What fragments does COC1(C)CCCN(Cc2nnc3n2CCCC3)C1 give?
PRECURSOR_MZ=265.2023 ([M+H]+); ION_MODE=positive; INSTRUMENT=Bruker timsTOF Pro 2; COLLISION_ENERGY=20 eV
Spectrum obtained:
m/e intensity
110.0967 0.17
142.1232 1.00
233.1767 0.26
265.2028 0.45
